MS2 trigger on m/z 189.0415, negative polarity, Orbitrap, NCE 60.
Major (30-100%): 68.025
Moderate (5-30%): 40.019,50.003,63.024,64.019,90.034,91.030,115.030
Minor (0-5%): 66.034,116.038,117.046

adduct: [M-H]-
fragments: 90.034 C6H4N-, 68.025 C2H2N3-, 63.024 C5H3-
formula: C8H6N4O2
groups: carboxylic acid, pyridine
smiles: O=C(O)c1cncc(-n2ccnn2)c1
